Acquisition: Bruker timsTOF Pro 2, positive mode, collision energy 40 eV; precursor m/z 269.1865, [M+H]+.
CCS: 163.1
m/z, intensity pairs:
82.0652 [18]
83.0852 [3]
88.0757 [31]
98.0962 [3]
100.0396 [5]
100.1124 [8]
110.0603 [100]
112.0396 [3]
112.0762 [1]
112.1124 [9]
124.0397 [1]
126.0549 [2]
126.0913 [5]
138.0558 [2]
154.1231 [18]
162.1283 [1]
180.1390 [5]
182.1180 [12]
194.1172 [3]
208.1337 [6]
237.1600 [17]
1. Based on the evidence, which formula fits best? C14H24N2O3
2. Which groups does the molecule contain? amide, lactam, methoxy, piperidine
3. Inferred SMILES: COCCN1CC(C(=O)N2CCCC(C)C2)CC1=O
4. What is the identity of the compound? 1-(2-methoxyethyl)-4-(3-methylpiperidine-1-carbonyl)pyrrolidin-2-one
